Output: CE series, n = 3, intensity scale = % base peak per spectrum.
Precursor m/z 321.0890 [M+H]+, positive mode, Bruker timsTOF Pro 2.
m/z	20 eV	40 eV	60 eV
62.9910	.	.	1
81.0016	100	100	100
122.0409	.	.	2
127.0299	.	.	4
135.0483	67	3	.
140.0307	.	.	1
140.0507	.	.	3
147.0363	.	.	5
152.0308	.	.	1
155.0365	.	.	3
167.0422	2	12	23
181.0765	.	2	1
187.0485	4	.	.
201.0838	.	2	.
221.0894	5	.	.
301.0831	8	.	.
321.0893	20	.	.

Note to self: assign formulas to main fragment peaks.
135.0483 C5H11O2S+; 81.0016 CH5O2S+
Neutral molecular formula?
C13H15F3N2O2S
Deduced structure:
CC(CCS(C)(=O)=O)Nc1ccc(C(F)(F)F)c(C#N)c1
